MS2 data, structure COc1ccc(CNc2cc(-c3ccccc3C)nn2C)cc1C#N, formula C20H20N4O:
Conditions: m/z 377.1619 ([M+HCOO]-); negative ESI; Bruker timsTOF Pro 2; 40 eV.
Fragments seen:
5-30%:
315.1255 [C19H15N4O-] 331.1590 [C20H19N4O-]
>30%:
117.0215 132.0455 [C8H6NO-]
CCS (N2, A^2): 211.5
